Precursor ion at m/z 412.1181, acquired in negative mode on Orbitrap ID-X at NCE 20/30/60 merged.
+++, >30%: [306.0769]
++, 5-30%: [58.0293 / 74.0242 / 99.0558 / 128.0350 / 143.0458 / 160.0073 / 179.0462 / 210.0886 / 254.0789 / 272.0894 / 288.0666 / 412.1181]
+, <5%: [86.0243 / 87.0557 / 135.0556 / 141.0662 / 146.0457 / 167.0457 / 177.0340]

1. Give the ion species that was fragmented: [M-H]-
2. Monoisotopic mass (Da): 413.1257
3. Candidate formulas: C17H23N3O7S (-0.7 ppm), C21H15F4N5 (-2.4 ppm), C20H22F3NO3S (-4.5 ppm); 87 CHNOPSFCl formulas within 5 ppm
4. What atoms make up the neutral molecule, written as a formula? C17H23N3O7S
5. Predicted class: Organic acids and derivatives > Carboxylic acids and derivatives
6. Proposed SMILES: NC(CCC(=O)NC(CSCc1ccc(O)cc1)C(=O)NCC(=O)O)C(=O)O
7. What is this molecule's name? S-(4-Hydroxybenzyl)glutathione
8. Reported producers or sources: Gastrodia elata
